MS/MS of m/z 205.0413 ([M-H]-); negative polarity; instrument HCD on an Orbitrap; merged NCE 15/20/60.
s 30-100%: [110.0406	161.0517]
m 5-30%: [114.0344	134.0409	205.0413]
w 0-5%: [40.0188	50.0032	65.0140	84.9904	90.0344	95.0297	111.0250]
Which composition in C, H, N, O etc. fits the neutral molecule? C10H7FN2O2. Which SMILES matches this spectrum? Fc1ccc(-n2cc(C(=O)O)cn2)cc1.
